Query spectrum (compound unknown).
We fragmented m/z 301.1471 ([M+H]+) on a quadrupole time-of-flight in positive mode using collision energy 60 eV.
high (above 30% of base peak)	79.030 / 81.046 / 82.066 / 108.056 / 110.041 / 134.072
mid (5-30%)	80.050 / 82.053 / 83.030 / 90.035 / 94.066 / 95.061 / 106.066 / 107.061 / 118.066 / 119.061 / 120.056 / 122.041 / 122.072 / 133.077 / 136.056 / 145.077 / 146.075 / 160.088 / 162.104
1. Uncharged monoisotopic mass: 300.1386
2. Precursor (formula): C16H18FN4O+
3. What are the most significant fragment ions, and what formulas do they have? 136.056 C8H7FN+; 122.041 C7H5FN+; 110.041 C6H5FN+; 82.066 C5H8N+
4. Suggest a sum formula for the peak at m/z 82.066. C5H8N+
5. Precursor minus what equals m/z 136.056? C8H11N3O
6. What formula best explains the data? C16H17FN4O
7. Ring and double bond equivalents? 10
8. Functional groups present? amide, aniline nitrogen, benzene ring, piperidine, aryl fluoride
9. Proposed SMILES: O=C(Nc1ccccc1F)C1CCN(c2cnccn2)CC1
10. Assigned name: N-(2-fluorophenyl)-1-(pyrazin-2-yl)piperidine-4-carboxamide
